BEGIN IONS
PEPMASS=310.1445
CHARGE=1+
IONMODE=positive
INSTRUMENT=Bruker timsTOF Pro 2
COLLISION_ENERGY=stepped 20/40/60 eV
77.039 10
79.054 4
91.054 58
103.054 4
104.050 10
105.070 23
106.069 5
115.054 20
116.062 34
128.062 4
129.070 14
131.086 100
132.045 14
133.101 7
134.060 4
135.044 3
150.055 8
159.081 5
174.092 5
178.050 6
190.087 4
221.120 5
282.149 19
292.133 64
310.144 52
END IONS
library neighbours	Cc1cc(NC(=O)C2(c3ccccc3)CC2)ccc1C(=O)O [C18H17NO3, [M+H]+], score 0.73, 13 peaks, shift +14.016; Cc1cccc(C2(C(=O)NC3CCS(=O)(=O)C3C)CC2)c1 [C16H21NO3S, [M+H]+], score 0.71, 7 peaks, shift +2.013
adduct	[M+H]+
candidate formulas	C19H19NO3 (+2.4 ppm), C7H19F4N7S (+4.4 ppm), C10H24N5O2PS (-5.2 ppm), C11H24ClN5OS (-5.8 ppm); 30 CHNOPSFCl formulas within 10 ppm
formula	C19H19NO3
fragments	292.133 C19H18NO2+; 282.149 C18H20NO2+; 132.045 C8H6NO+; 131.086 C10H11+; 116.062 C9H8+; 115.054 C9H7+; 105.070 C8H9+; 91.054 C7H7+
groups	carboxylic acid; amide; benzene ring
smiles	Cc1cccc(C2(C(=O)Nc3ccc(C)c(C(=O)O)c3)CC2)c1
